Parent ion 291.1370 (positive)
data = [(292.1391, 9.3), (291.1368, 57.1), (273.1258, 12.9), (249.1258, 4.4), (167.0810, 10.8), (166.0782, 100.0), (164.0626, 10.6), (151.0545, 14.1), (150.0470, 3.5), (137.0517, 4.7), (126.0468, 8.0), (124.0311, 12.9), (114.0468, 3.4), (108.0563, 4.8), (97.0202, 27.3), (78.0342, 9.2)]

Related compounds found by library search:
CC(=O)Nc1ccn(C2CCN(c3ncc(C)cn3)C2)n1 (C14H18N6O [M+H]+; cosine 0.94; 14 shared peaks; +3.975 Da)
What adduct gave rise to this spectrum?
[M+H]+
Which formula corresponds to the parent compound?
C13H15FN6O
Which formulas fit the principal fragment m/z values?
273.1258 C13H14FN6+; 166.0782 C8H9FN3+; 164.0626 C8H7FN3+; 124.0311 C5H3FN3+; 97.0202 C4H2FN2+
What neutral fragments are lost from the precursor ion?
H2O (water) to 273.1258
Detected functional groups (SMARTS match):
amide, pyrrolidine, pyrazole, pyrimidine, aryl fluoride
Structure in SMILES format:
CC(=O)Nc1ccn(C2CCN(c3ncc(F)cn3)C2)n1
MS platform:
Bruker timsTOF Pro 2
CE:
20/40/60 eV combined
Collision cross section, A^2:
158.3
